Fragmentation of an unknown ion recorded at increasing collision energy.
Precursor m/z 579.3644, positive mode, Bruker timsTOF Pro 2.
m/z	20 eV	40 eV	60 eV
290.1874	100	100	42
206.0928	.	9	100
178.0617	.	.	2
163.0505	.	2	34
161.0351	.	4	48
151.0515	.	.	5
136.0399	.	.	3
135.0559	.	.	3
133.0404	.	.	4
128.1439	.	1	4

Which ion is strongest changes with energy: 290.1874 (C16H24N3O2+) at the low end, 206.0928 (C10H12N3O2+) at the high end.
1. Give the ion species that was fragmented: [2M+H]+
2. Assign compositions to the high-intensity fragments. 290.1874 C16H24N3O2+; 206.0928 C10H12N3O2+; 163.0505 C8H7N2O2+; 161.0351 C8H5N2O2+
3. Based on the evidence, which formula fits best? C16H23N3O2
4. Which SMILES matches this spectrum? O=C(c1cnc2onc(C)c2c1)N(CC)CC(CC)CC
